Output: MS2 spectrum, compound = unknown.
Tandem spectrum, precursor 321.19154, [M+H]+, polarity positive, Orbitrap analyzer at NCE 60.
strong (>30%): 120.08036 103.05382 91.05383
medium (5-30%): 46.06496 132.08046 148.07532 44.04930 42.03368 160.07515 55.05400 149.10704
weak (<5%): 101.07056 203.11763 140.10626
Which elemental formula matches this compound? C16H24N4O3. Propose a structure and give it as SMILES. CC(NC(=O)CNC(C)(C(N)=O)c1ccccc1)C(=O)N(C)C.
